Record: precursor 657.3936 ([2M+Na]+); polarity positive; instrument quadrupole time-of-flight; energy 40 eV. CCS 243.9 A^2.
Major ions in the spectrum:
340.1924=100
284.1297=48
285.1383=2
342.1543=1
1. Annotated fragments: 284.1297 C15H15FN5+
2. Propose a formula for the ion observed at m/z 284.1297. C15H15FN5+
3. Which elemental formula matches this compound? C17H24FN5
4. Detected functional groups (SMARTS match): tertiary amine; benzene ring; aryl fluoride
5. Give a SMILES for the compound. CC(C)(C)n1nnnc1CN(Cc1cccc(F)c1)C1CCC1
6. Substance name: N-[(1-tert-butyl-1H-1,2,3,4-tetrazol-5-yl)methyl]-N-[(3-fluorophenyl)methyl]cyclobutanamine
